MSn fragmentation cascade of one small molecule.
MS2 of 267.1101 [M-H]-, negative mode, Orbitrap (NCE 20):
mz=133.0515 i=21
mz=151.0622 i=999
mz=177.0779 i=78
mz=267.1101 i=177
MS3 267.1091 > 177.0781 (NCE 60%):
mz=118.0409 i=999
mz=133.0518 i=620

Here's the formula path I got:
C11H15N4O4- -(C3H6O3)-> C8H9N4O-
{"formula": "C11H16N4O4", "class": "Organoheterocyclic compounds > Imidazodiazepines", "smiles": "OCC1OC(n2cnc3c2NC=NCC3O)CC1O", "name": "pentostatin", "reported_from": "Streptomyces antibioticus, Aspergillus nidulans"}
